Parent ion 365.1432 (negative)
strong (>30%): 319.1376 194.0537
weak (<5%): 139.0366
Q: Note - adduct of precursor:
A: [M+HCOO]-
Q: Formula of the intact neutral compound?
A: C16H18F2N4O
Q: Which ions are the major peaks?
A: 319.1376 C16H17F2N4O-, 194.0537 C9H6F2N3-
Q: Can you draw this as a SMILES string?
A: O=C(CCC1CCNC1)Nc1cc(-c2cc(F)cc(F)c2)[nH]n1
Q: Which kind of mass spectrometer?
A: Orbitrap ID-X
Q: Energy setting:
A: stepped or merged NCE 15/20/60
